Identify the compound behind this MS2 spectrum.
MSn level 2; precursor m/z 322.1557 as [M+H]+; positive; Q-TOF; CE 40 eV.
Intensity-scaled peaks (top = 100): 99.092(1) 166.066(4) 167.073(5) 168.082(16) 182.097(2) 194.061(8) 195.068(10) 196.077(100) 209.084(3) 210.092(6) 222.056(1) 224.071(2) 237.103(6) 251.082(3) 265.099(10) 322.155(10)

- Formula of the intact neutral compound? C19H19N3O2
- Proposed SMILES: CN1CCN(C(=O)c2cc(-c3ccco3)nc3ccccc23)CC1
